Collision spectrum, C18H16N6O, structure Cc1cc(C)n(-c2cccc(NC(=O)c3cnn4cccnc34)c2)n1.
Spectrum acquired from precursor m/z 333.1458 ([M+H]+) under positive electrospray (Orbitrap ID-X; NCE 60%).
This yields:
mz = 108.0554 109.0394 118.0398 136.0503 146.0348 164.0455
abundance = 21 62 37 21 999 134
